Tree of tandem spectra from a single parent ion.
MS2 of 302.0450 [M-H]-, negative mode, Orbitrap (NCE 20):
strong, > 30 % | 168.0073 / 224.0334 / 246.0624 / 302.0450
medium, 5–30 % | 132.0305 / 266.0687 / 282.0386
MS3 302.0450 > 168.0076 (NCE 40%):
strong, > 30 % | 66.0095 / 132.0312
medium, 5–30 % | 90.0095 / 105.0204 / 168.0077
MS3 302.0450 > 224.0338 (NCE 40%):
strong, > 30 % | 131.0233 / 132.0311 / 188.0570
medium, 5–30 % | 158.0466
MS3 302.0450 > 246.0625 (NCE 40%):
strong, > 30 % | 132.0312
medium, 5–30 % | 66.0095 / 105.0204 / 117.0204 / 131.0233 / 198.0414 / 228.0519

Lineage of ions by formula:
C10H10ClFN5O3- -(C5H7FO3)-> C5H3ClN5-
C10H10ClFN5O3- -(C2H3FO2)-> C8H7ClN5O-
C10H10ClFN5O3- -(ClFH2)-> C10H8N5O3-
Formula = C10H11ClFN5O3
Name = Clofarabine
Smiles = Clc1nc(N)c2ncn(C3OC(CO)C(O)C3F)c2n1
